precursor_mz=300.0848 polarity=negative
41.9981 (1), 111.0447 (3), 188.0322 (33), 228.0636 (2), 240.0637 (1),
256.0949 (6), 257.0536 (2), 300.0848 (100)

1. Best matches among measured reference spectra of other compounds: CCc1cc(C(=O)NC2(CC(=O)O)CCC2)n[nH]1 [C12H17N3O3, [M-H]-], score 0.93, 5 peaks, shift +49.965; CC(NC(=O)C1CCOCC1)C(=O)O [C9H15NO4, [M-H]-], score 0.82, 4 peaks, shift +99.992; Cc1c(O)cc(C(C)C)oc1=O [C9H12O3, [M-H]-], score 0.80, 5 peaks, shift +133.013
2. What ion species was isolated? [M-H]-
3. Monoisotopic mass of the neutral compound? 301.0926
4. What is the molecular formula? C14H14F3NO3
5. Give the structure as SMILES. O=C(O)CC1(NC(=O)c2cccc(C(F)(F)F)c2)CCC1
6. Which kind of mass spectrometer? Orbitrap ID-X
7. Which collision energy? 20% (normalized)
